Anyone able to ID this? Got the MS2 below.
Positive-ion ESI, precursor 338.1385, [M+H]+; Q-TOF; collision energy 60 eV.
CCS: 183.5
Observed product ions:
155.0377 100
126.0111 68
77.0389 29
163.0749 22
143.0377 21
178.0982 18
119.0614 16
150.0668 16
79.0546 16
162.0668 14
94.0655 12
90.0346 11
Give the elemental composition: C15H20ClN5O2. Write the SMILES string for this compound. Cc1ccnc(NCC2CC(c3n[nH]c(=O)n3C)CC2O)c1Cl.
